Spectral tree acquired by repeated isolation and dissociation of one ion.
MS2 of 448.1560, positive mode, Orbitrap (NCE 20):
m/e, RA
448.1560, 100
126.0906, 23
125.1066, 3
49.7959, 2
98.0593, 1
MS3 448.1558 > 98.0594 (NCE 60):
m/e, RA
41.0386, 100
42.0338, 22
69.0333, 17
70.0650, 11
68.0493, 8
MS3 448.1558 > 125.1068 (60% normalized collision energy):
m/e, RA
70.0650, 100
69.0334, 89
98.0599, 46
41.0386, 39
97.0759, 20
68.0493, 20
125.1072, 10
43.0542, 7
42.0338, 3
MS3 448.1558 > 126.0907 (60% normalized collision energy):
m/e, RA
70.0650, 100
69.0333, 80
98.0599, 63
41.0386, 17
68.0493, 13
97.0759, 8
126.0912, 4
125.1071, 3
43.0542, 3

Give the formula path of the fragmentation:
C21H27ClN5O2S+ -(C16H19ClN4OS)-> C5H8NO+
C21H27ClN5O2S+ -(C14H14ClN3O2S)-> C7H13N2+
C21H27ClN5O2S+ -(C14H15ClN4OS)-> C7H12NO+
Q: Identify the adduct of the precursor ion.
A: [M+H]+
Q: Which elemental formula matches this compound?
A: C21H26ClN5O2S
Q: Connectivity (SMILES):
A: O=C(NCCCN1CCCC1=O)c1csc(N2CCN(c3ccc(Cl)cc3)CC2)n1
